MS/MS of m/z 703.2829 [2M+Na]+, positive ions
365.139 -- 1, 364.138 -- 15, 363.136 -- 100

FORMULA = C16H24N2O4S
INSTRUMENT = Bruker timsTOF Pro 2
COLLISION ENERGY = 40 eV
CCS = 250.5
